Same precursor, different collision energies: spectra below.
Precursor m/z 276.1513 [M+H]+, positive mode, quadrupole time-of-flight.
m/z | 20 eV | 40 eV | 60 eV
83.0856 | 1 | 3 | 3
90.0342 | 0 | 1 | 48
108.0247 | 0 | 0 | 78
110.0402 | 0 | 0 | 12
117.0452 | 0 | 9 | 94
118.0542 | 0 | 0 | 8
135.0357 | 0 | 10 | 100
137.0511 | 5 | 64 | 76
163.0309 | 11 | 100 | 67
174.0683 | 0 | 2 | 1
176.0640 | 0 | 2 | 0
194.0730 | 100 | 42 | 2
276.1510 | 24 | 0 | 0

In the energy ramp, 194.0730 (C9H9FN3O+) starts as the base peak and 135.0357 (C7H4FN2+) ends as it.
Fragments	194.0730 C9H9FN3O+, 163.0309 C8H4FN2O+, 137.0511 C7H6FN2+, 135.0357 C7H4FN2+, 117.0452 C7H5N2+
Formula	C15H18FN3O
Smiles	CN(C(=O)c1ccc2[nH]cnc2c1F)C1(C)CCCC1
